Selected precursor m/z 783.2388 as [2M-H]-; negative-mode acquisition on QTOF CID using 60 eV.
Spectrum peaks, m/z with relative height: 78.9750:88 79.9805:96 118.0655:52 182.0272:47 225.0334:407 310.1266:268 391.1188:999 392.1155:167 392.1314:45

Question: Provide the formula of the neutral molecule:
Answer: C19H24N2O3S2
Question: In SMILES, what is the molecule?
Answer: NS(=O)(=O)Cc1ccc(CNC(=O)c2cc3c(s2)CCCCCC3)cc1
